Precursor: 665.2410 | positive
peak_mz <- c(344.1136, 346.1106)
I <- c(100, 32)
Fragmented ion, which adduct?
[2M+Na]+
What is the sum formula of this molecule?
C16H20ClN3O2
Can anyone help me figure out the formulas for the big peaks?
344.1136 C16H20ClN3NaO2+
Instrument:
Bruker timsTOF Pro 2
Which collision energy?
20/40/60 eV combined
CCS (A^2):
243.1
